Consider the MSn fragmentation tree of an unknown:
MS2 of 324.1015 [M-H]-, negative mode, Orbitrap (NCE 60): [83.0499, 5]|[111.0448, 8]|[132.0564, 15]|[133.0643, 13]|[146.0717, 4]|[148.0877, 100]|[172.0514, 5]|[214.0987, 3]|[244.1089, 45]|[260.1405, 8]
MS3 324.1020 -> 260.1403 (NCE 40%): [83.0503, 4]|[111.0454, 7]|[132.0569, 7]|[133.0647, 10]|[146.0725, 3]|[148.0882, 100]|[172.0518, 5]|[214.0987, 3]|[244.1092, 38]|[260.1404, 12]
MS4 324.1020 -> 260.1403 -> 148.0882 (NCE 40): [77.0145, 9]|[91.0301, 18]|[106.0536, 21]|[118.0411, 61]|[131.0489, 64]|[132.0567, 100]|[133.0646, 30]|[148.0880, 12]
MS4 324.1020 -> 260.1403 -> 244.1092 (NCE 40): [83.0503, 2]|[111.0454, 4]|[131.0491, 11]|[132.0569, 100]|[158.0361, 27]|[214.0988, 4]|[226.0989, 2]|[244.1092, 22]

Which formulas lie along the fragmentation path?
C14H18N3O4S- -(O2S)-> C14H18N3O2- -(C6H8O2)-> C8H10N3-
C14H18N3O4S- -(O2S)-> C14H18N3O2- -(CH4)-> C13H14N3O2-
1. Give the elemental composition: C14H19N3O4S
2. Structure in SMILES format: CN1c2ccc(NC(=O)C3CCOCC3)cc2N(C)S1(=O)=O
